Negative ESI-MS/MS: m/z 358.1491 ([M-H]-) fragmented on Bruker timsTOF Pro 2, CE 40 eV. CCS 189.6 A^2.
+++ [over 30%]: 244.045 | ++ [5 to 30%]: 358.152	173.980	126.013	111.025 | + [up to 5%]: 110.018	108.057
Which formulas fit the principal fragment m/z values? 244.045 C10H11FNO3S-, 111.025 C6H4FO-, 110.018 C6H3FO-
Which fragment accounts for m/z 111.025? C6H4FO-
Which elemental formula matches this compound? C17H26FNO4S
Total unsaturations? 5
Structural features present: sulfonamide, benzene ring, aryl fluoride
SMILES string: CCC(C)(CC)NS(=O)(=O)c1ccc(OC2CCOCC2)c(F)c1
